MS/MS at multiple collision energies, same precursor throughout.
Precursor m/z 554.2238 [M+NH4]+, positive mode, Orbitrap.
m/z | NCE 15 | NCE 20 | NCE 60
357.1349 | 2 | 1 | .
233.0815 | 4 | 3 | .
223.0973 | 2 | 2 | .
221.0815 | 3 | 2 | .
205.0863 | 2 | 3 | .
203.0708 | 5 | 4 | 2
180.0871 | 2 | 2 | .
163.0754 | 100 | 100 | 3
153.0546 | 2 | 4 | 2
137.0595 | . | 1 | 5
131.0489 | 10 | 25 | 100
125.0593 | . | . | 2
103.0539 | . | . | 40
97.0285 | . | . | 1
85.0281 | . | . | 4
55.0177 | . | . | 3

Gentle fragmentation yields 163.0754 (C10H11O2+) as the main ion, while stronger fragmentation makes 131.0489 (C9H7O+) the main ion.
Product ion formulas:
163.0754 C10H11O2+, 131.0489 C9H7O+, 103.0539 C8H7+
Neutral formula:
C26H32O12
Chemotaxonomic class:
Lignan glycosides
In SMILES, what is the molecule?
COc1cc(C2OCC3C(c4ccc(OC5OC(CO)C(O)C(O)C5O)c(OC)c4)OCC23O)ccc1O
Library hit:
8-Hydroxypinoresinol 4'-glucoside
In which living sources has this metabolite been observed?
Valeriana prionophylla, Eucommia ulmoides
